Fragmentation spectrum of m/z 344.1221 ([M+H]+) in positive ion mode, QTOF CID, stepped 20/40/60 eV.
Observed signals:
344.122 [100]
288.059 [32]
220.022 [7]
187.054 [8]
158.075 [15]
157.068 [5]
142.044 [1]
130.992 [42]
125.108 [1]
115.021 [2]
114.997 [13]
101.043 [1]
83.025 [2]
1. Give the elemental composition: C13H21N5O2S2
2. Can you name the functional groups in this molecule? aniline nitrogen, sulfonamide, pyrazole
3. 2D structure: CC(C)(C)n1cc(S(=O)(=O)Nc2nnc(CC(C)C)s2)cn1
